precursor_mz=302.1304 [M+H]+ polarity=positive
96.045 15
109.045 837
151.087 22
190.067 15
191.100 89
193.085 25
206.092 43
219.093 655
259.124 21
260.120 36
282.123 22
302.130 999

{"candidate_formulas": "C16H16FN3O2 (+1.6 ppm), C13H17F2N3O3 (-2.2 ppm), C8H21ClFN7S (-6.8 ppm), C11H19N5O3S (+7.5 ppm), C11H22F2NO4P (-7.7 ppm); 33 CHNOPSFCl formulas within 10 ppm", "formula": "C16H16FN3O2", "fragments": "219.093 C12H12FN2O+, 191.100 C11H12FN2+, 109.045 C7H6F+", "diagnostic_ions": "109.045 = fluorobenzyl", "groups": "urea; benzene ring; aryl fluoride; alkyne", "name": "1-[(4-fluorophenyl)methyl]-3-[(5-methyl-1,2-oxazol-3-yl)methyl]-1-(prop-2-yn-1-yl)urea", "smiles": "c1cc(F)ccc1CN(CC#C)C(=O)NCc1cc(C)on1", "instrument": "Bruker timsTOF Pro 2", "collision_energy": "20 eV", "ccs": "168.1"}
